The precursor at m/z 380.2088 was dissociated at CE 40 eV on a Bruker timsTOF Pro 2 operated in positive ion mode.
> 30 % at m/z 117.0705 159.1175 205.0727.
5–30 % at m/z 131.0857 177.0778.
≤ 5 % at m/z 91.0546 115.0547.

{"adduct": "[M+H]+", "formula": "C21H25N5O2", "smiles": "Cn1ncc2c(=O)[nH]c(CCC(=O)NC3CCC(C)(C)c4ccccc43)nc21"}
